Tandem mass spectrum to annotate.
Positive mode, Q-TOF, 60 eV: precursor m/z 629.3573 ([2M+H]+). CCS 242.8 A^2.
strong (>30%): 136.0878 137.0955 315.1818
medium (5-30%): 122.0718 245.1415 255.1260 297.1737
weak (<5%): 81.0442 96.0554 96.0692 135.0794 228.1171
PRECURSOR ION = C34H45N8O4+
FORMULA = C17H22N4O2
GROUPS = amide, benzene ring
SMILES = CC(C)C(=O)Nc1ccc(OCc2nnc(C3CC3)n2C)cc1
